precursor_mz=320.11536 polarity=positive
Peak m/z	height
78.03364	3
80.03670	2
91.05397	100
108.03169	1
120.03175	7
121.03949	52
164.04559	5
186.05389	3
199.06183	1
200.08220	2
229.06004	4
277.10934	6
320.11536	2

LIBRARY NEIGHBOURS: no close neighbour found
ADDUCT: [M+H]+
NEUTRAL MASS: 319.1069
CANDIDATE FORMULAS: C10H19F2NO8 (+0.7 ppm), C11H15F2N5O4 (-3.5 ppm), C17H13N5O2 (+3.6 ppm), C13H18FNO7 (+4.2 ppm), C10H23Cl2N3O4 (+4.8 ppm); 25 CHNOPSFCl formulas within 5 ppm
FORMULA: C17H13N5O2
FRAGMENTS: 229.06004 C10H7N5O2+, 164.04559 C7H6N3O2+, 91.05397 C7H7+
DIAGNOSTIC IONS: 91.05397 = benzyl/tropylium
SMILES: c1ccccc1Cn1cc(Oc2nc(=O)c3ccncc3[nH]2)cn1
INSTRUMENT: Orbitrap ID-X
COLLISION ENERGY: NCE 45
